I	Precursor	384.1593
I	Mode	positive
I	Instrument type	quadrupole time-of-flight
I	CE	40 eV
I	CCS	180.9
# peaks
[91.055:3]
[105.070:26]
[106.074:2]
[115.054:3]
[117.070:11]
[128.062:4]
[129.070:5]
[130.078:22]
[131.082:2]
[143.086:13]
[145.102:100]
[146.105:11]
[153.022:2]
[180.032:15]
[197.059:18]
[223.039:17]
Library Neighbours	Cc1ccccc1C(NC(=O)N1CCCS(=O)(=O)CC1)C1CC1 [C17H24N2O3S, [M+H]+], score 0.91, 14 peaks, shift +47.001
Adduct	[M+H]+
Neutral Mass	383.1513
Candidate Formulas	C11H24F3N3O8 (+1.2 ppm), C20H22ClN5O (+1.9 ppm), C12H26ClF4N5S (-3.5 ppm), C17H32Cl2NO2P (-7.2 ppm); 95 CHNOPSFCl formulas within 10 ppm
Formula	C20H22ClN5O
Fragments	145.102 C11H13+; 130.078 C10H10+; 105.070 C8H9+
Smiles	Cc1ccc(CC2CN(C(=O)NCCc3cnc4c(Cl)cnn4c3)C2)cc1
Name	N-(2-{3-chloropyrazolo[1,5-a]pyrimidin-6-yl}ethyl)-3-[(4-methylphenyl)methyl]azetidine-1-carboxamide
